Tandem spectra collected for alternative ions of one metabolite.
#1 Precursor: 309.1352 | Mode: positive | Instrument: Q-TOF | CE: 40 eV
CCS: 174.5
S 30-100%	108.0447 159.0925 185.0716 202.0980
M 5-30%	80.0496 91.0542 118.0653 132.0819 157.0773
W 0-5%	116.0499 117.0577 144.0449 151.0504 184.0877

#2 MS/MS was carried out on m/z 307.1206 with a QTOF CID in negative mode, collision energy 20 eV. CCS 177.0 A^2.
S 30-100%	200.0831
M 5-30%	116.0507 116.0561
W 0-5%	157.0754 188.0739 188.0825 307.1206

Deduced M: 308.1279 from 309.1352 as [M+H]+, 308.1279 from 307.1206 as [M-H]-.
- State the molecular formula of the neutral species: C17H16N4O2
- For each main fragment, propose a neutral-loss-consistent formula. from the [M-H]- precursor, 200.0831 C11H10N3O-
- Proposed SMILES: Cc1cc(C(=O)NCc2ccc(O)nc2)nn1-c1ccccc1
- Name: N-[(6-hydroxypyridin-3-yl)methyl]-5-methyl-1-phenyl-1H-pyrazole-3-carboxamide
